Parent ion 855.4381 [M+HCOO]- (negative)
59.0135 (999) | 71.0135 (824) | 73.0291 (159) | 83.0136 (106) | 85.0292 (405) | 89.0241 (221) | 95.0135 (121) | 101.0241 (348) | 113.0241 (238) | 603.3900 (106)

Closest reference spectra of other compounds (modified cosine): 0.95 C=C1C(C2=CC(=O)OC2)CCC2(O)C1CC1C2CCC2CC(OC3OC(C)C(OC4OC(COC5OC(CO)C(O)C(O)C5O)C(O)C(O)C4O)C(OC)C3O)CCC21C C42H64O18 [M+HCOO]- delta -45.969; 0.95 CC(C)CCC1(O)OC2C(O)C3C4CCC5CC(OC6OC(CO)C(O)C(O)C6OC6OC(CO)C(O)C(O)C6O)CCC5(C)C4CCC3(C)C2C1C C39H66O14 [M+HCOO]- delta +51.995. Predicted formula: C42H66O15. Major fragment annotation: 113.0241 C5H5O3-, 101.0241 C4H5O3-, 85.0292 C4H5O2-, 71.0135 C3H3O2-, 59.0135 C2H3O2-. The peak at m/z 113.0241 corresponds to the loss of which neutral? C38H62O14. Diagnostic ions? 113.0241 = hexuronic-acid or hexose ring fragment, 59.0135 = acetate or sugar cross-ring ion. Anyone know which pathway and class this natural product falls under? Terpenoids / Triterpenoids / Ursane and Taraxastane triterpenoids. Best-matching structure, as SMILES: CC1CCC2(C(=O)OC3OC(CO)C(O)C(O)C3O)CCC3(C(=O)O)C(=CCC4C5(C)CCC(OC6OC(CO)C(O)C(O)C6O)C(C)(C)C5CCC43C)C2C1C. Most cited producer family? Rubiaceae. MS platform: Orbitrap ID-X. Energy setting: NCE 60.
